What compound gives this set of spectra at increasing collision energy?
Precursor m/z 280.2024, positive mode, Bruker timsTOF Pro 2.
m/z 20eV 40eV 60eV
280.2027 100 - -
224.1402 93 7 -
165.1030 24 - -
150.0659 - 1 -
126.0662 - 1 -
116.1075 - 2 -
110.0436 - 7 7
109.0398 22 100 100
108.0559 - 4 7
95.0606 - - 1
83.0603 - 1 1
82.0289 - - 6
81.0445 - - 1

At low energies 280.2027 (C15H26N3O2+) dominates the spectrum; 109.0398 (C5H5N2O+) does so at high energies.
{"adduct": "[M+H]+", "formula": "C15H25N3O2", "smiles": "Cc1c(C(=O)NC2COCC2(C)C)cnn1C(C)(C)C"}
